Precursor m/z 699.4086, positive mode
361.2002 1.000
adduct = [2M+Na]+
formula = C20H26N4O
instrument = Bruker timsTOF Pro 2
collision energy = 20 eV
ccs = 258.0
